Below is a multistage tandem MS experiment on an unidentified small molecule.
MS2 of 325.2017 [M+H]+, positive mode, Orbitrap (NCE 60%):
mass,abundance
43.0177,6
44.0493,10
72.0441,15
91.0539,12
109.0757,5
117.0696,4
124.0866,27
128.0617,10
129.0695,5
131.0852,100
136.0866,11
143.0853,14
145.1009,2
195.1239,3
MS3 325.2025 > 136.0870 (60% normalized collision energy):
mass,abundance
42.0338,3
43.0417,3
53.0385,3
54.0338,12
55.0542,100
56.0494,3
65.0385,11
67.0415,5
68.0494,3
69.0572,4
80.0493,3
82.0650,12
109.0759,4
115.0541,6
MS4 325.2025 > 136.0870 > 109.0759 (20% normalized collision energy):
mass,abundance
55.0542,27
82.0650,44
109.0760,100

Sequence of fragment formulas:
C19H25N4O+ -(C12H15NO)-> C7H10N3+ -(CHN)-> C6H9N2+
{"formula": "C19H24N4O", "smiles": "C1(N(C)C(=O)Cn2nnc3c2CCCC3)CCCc2ccccc21"}
